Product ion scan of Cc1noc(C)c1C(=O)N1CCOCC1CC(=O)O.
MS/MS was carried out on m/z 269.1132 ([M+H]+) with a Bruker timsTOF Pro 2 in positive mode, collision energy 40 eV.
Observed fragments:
81.046 38
82.029 999
86.061 130
124.040 757
